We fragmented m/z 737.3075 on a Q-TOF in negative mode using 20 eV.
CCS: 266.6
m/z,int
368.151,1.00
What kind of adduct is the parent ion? [2M-H]-
Which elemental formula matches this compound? C21H23NO5
